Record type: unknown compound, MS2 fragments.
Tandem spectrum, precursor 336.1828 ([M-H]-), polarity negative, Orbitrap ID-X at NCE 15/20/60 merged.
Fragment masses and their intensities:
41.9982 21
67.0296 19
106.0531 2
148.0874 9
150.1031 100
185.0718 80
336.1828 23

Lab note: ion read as [M-H]-, so M = 336.1828 + 1.0073 = 337.1901 Da.
Exam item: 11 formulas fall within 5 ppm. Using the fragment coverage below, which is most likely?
C19H23N5O -0.5 ppm, 100%
C11H27N7O3S +1.4 ppm, 62%
C11H25ClFN9 -1.4 ppm, 87%
C14H23F4N5 +3.3 ppm, 56%
C16H24FN5O2 -3.9 ppm, 100%
Result: C19H23N5O (-0.5 ppm, RDBE 11). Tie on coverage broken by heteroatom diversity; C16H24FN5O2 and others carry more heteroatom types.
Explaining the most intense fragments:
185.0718 C11H9N2O-, loss of C8H13N3
150.1031 C8H12N3-, loss of C11H10N2O
148.0874 C8H10N3-, loss of C11H12N2O
67.0296 C3H3N2-, loss of C16H19N3O
41.9982 CNO-, loss of C18H22N4; cyanate
Structural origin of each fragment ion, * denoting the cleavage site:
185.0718 *C(=O)NCCc1c[nH]c2ccccc12
150.1031 *N1CCCCC1c1ncc[nH]1
148.0874 *N1CCCCC1c1ncc[nH]1
67.0296 *c1ncc[nH]1
Pretty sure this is O=C(NCCc1c[nH]c2ccccc12)N1CCCCC1c1ncc[nH]1 - formula checks out as C19H23N5O.
